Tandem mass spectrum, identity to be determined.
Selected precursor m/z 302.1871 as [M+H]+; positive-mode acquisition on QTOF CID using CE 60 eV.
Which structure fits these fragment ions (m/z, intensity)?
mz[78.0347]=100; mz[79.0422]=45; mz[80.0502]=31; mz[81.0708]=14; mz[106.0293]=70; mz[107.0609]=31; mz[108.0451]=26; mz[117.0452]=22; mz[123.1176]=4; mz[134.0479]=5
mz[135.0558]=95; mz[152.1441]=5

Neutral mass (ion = [M+H]+): 302.1871 - 1.0073 = 301.1798 Da.
15 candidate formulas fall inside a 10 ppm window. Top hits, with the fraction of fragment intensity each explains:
C8H25FN7O2P +2.3 ppm, 39%
C17H23N3O2 +2.6 ppm, 75%
C12H24ClN7 +5.5 ppm, 32%
C10H20FN9O +7.8 ppm, 70%
Most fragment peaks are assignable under C17H23N3O2, so it is kept (+2.6 ppm, RDBE 8).
Product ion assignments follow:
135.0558 C7H7N2O+, loss of C10H17NO
107.0609 C6H7N2+, loss of C11H17NO2
106.0293 C6H4NO+, loss of C11H20N2O
79.0422 C5H5N+, loss of C12H19N2O2
78.0347 C5H4N+, loss of C12H20N2O2
Identity: rac-N-{2-[(3aR,6aR)-3,3-dimethyl-octahydrocyclopenta[b]pyrrol-1-yl]-2-oxoethyl}pyridine-3-carboxamide, C17H23N3O2, structure CC1(C)CN(C(=O)CNC(=O)c2cccnc2)C2CCCC21.
Caveat: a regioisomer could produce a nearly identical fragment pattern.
